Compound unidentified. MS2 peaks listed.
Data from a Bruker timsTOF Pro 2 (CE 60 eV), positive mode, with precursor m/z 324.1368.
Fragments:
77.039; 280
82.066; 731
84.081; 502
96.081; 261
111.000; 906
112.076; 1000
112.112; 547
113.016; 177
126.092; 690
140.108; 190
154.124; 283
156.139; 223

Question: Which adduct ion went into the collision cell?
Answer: [M+H]+
Question: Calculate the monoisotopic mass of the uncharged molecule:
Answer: 323.1288
Question: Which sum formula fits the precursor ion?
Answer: C17H23ClNO3+
Question: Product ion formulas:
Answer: 112.076 C6H10NO+; 111.000 C6H4Cl+; 82.066 C5H8N+
Question: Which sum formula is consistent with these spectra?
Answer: C17H22ClNO3
Question: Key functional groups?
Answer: amide, benzene ring, piperidine, aryl chloride
Question: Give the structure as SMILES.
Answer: N1(C(=O)COc2ccc(Cl)cc2)CCC(C2CCOC2)CC1
